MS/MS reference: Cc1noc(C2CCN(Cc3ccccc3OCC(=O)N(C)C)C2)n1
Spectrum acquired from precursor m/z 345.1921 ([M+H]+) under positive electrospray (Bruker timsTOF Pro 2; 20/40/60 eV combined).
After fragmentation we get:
Peak m/z: 86.0607,91.0548,93.0705,121.0658,164.1080,192.1029,345.1924
RelativeIntensity: 0.109,0.150,0.026,0.267,0.155,0.389,1.000
